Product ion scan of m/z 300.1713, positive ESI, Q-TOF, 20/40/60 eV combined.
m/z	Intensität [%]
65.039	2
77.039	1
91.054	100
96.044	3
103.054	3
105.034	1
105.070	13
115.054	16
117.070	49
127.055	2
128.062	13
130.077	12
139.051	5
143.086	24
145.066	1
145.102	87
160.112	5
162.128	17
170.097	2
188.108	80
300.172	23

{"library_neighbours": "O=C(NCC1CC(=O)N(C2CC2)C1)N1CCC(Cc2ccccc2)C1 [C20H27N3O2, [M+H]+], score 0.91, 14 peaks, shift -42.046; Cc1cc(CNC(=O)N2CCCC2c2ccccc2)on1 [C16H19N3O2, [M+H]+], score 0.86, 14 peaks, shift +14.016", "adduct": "[M+H]+", "formula": "C17H21N3O2", "rdbe": "9", "groups": "urea, benzene ring, pyrrolidine", "smiles": "Cc1cc(CNC(=O)N2CCC(Cc3ccccc3)C2)no1", "name": "3-benzyl-N-[(5-methyl-1,2-oxazol-3-yl)methyl]pyrrolidine-1-carboxamide"}
